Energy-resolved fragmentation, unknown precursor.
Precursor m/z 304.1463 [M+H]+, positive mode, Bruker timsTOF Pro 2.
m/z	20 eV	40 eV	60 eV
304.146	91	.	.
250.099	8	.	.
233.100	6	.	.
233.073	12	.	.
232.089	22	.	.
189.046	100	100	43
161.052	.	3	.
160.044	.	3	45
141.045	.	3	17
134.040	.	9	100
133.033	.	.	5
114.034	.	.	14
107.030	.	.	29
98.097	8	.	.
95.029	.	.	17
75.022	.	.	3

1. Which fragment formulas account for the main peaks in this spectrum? 233.073 C12H10FN2O2+, 232.089 C12H11FN3O+, 189.046 C10H6FN2O+, 160.044 C9H5FN2+, 141.045 C9H5N2+, 95.029 C6H4F+
2. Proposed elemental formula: C16H18FN3O2
3. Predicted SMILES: CCC1CN(C(=O)c2ccn(-c3ccc(F)cc3)n2)CCO1
